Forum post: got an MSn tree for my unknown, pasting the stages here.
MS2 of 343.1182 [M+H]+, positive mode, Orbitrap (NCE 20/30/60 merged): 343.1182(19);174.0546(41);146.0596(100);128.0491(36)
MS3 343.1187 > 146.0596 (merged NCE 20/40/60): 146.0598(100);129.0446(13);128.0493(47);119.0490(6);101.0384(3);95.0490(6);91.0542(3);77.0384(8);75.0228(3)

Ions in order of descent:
C20H15N4O2+ -(C11H7N3O)-> C9H8NO+
Write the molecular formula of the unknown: C20H14N4O2. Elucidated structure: CCc1nc2cc(-c3noc(-c4nccc5ccccc45)n3)ccc2o1. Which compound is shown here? 1-[3-(2-ethyl-1,3-benzoxazol-5-yl)-1,2,4-oxadiazol-5-yl]isoquinoline.
